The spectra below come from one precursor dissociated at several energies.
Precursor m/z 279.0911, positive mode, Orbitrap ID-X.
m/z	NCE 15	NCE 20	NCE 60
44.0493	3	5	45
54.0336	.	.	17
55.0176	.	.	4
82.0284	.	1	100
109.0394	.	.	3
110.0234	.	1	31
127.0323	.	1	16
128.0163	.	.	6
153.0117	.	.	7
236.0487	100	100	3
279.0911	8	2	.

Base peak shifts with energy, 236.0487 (C10H10N3O2S+) first, then 82.0284 (C4H4NO+) at the top of the ramp.
Question: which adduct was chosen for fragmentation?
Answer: [M+H]+
Question: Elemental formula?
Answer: C12H14N4O2S
Question: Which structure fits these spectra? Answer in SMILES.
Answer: Cc1cc(C(=O)Nc2nc3c(s2)CN(C)CC3)on1
